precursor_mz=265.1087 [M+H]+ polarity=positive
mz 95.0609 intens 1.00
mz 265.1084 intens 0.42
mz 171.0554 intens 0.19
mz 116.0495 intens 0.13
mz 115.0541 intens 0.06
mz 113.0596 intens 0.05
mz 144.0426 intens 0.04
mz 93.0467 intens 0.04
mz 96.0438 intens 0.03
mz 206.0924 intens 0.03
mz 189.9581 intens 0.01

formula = C15H12N4O
groups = amide; benzene ring; pyridine; pyrazole
smiles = N(C(=O)c1c[nH]nc1-c1ccccc1)c1ccncc1
name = 3-phenyl-N-(pyridin-4-yl)-1H-pyrazole-4-carboxamide
instrument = Bruker timsTOF Pro 2
collision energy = 20/40/60 eV combined
ccs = 155.2
